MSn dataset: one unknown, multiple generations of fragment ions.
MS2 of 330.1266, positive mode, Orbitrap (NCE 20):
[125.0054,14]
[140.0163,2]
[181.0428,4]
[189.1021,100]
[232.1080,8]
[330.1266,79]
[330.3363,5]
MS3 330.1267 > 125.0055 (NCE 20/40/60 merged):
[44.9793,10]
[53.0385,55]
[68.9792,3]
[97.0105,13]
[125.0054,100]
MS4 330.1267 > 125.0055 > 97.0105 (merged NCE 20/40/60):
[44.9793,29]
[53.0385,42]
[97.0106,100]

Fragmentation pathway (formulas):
C17H20N3O2S+ -(C11H15N3O)-> C6H5OS+ -(CO)-> C5H5S+
{"adduct": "[M+H]+", "formula": "C17H19N3O2S", "smiles": "CCC(=O)Nc1ccc(C(C)=NNC(=O)c2ccc(C)s2)cc1"}
